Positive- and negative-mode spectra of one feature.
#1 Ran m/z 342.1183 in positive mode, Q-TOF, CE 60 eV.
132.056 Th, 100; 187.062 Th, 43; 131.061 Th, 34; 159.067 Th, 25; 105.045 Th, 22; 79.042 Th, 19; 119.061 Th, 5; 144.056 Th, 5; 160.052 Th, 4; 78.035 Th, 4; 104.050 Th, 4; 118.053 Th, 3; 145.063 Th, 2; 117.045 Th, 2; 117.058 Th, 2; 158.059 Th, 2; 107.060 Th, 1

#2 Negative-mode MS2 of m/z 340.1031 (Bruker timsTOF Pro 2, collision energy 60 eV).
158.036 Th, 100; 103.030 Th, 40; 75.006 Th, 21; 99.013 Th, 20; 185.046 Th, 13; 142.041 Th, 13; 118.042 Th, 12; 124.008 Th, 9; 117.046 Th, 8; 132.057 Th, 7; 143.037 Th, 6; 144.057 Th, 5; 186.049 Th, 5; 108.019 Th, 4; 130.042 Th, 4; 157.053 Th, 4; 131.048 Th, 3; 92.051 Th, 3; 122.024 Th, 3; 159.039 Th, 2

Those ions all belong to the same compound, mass 341.1110 from 342.1183 as [M+H]+, 341.1104 from 340.1031 as [M-H]-.
1. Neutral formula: C14H14F3N5O2
2. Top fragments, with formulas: from the [M-H]- precursor, 185.046 C9H5N4O-; 142.041 C8H4N3-; 108.019 C4H2N3O-; 75.006 C3HF2-
3. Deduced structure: COC1(C(F)(F)F)CN(C(=O)Nc2cnn(-c3ccncc3)c2)C1
